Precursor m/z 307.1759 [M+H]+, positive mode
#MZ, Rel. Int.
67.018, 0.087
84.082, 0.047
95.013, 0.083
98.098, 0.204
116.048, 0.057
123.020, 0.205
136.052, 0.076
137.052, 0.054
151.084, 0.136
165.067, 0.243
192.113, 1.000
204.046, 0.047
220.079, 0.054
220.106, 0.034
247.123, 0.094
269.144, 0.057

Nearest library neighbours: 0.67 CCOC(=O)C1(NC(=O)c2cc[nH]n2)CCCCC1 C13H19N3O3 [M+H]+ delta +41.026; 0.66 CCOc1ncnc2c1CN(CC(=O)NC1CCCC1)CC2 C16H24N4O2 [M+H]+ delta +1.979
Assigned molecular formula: C15H22N4O3
Main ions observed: 247.123 C12H15N4O2+, 192.113 C10H14N3O+, 165.067 C8H9N2O2+, 136.052 C6H6N3O+, 123.020 C5H3N2O2+, 98.098 C6H12N+, 84.082 C5H10N+, 67.018 C4H3O+
Annotated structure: CCCn1nc(C(=O)N(C)C2(C(N)=O)CCCC2)ccc1=O
Instrument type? Bruker timsTOF Pro 2
Collision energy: 40 eV
CCS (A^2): 174.9
